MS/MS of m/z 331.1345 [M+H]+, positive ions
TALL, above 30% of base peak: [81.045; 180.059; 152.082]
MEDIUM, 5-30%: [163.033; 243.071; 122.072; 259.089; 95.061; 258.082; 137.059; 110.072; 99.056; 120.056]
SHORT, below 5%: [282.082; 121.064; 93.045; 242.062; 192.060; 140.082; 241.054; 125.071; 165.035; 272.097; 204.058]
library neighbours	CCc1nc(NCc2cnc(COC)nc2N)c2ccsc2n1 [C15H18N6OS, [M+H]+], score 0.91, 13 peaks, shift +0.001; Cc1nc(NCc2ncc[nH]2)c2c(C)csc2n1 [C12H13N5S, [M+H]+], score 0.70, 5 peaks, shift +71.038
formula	C15H18N6OS
precursor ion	C15H19N6OS+
name	5-[({6-ethylthieno[2,3-d]pyrimidin-4-yl}amino)methyl]-2-(methoxymethyl)pyrimidin-4-amine
smiles	CCc1cc2c(NCc3cnc(COC)nc3N)ncnc2s1
instrument	Bruker timsTOF Pro 2
collision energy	40 eV
ccs	182.9
